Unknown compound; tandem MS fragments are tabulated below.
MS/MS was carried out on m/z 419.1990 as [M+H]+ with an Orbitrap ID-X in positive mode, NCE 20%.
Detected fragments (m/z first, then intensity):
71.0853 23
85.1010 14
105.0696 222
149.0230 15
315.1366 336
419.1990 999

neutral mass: 418.1917
formula: C23H23FN6O
rdbe: 15
smiles: CC(Nc1nc(N2CCOCC2)c2cnn(-c3ccc(F)cc3)c2n1)c1ccccc1
